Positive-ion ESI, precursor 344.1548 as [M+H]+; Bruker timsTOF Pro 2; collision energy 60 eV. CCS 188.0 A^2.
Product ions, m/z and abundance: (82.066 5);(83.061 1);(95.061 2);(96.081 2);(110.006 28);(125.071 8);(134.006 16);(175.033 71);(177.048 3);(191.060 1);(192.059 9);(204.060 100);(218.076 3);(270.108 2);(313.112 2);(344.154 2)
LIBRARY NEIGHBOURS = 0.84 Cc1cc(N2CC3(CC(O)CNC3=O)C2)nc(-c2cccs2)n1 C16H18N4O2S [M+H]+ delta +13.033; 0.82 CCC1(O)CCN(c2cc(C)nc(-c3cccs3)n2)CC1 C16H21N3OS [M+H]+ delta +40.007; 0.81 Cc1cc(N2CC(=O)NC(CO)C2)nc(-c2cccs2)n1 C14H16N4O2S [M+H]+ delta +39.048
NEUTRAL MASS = 343.1467
FORMULA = C17H21N5OS
PRECURSOR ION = C17H22N5OS+
FRAGMENTS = 204.060 C10H10N3S+; 192.059 C9H10N3S+; 177.048 C9H9N2S+; 175.033 C9H7N2S+; 125.071 C6H9N2O+; 82.066 C5H8N+
NAME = 1-methyl-8-[6-methyl-2-(thiophen-2-yl)pyrimidin-4-yl]-1,3,8-triazaspiro[4.5]decan-2-one
SMILES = Cc1cc(N2CCC3(CC2)CNC(=O)N3C)nc(-c2cccs2)n1
